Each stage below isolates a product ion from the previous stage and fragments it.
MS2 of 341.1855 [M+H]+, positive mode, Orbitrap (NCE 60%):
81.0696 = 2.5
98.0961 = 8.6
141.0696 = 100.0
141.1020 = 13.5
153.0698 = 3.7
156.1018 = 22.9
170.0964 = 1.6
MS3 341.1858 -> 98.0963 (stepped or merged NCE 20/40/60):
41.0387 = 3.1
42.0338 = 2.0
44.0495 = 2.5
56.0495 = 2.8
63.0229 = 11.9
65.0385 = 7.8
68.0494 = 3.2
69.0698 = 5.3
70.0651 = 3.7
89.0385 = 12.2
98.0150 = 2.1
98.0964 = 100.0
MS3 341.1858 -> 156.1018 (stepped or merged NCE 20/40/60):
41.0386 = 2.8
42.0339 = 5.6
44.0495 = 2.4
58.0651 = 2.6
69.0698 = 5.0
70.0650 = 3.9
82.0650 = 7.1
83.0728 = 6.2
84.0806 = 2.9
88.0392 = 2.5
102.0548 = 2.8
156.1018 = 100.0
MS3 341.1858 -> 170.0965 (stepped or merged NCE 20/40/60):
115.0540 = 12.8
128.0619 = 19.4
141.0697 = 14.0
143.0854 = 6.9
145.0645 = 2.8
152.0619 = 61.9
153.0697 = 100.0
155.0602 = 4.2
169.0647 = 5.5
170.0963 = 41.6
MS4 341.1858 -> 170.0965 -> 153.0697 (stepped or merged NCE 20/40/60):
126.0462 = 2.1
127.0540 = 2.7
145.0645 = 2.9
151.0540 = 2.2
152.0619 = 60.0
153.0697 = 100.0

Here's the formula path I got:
C20H25N2O3+ -(C14H13NO3)-> C6H12N+
C20H25N2O3+ -(C12H11NO)-> C8H14NO2+
C20H25N2O3+ -(C8H13NO3)-> C12H12N+ -(H3N)-> C12H9+
1. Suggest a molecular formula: C20H24N2O3
2. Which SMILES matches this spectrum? COC(=O)N1CCC(CNC(=O)Cc2cccc3ccccc23)CC1
